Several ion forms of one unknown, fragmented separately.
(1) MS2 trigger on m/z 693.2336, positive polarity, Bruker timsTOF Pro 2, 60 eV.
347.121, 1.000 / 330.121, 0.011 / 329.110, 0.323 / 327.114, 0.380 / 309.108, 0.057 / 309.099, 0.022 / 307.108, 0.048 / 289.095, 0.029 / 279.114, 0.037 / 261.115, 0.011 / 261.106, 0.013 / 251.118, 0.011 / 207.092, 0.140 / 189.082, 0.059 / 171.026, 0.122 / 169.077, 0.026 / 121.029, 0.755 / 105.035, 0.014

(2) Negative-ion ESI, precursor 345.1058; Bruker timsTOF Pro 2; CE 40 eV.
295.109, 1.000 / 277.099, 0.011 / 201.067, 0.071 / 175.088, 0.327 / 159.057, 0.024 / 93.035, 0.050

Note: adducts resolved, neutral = 346.1132 from 693.2336 as [2M+H]+, 346.1131 from 345.1058 as [M-H]-.
From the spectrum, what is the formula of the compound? C18H16F2N2O3
Fragment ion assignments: from the [2M+H]+ precursor, 347.121 C18H17F2N2O3+, 329.110 C18H15F2N2O2+, 327.114 C18H16FN2O3+, 307.108 C18H15N2O3+, 207.092 C14H11N2+
Structure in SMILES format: FC(F)Oc1ccccc1C(=O)Nc1ccc2c(c1)CCCC(=O)N2
Known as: 2-(difluoromethoxy)-N-(2-oxo-2,3,4,5-tetrahydro-1H-1-benzazepin-7-yl)benzamide
